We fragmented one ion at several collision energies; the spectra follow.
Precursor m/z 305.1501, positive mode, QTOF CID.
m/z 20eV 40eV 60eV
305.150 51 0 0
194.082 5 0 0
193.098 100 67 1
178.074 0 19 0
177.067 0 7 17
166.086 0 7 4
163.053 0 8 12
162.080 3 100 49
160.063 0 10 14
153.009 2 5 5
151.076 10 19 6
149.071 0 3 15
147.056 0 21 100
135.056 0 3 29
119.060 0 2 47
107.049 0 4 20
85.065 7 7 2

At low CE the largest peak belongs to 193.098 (C10H13N2O2+); by high CE, 147.056 (C8H7N2O+) is largest.
{"adduct": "[M+H]+", "formula": "C16H20N2O4", "smiles": "COc1ccc(Cc2noc(C3CCOCC3)n2)cc1OC", "name": "3-[(3,4-dimethoxyphenyl)methyl]-5-(oxan-4-yl)-1,2,4-oxadiazole"}
